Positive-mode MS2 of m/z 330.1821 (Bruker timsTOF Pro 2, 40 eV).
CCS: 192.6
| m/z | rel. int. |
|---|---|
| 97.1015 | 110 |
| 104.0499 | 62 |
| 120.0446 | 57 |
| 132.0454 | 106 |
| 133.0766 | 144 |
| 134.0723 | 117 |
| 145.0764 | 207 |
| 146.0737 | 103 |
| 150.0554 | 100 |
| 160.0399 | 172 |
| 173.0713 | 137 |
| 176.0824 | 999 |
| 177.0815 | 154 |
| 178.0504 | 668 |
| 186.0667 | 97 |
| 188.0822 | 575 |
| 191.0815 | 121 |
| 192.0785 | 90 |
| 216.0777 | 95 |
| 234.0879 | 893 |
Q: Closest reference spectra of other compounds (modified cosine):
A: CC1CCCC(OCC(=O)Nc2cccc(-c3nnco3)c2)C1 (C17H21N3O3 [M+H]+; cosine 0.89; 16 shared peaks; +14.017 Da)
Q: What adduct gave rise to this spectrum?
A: [M+H]+
Q: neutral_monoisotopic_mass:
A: 329.1739
Q: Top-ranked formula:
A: C18H23N3O3
Q: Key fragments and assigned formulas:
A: 234.0879 C11H12N3O3+, 188.0822 C10H10N3O+, 176.0824 C9H10N3O+
Q: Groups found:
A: amide; benzene ring
Q: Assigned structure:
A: Cc1nnc(-c2cccc(NC(=O)COC3CCCC(C)C3)c2)o1
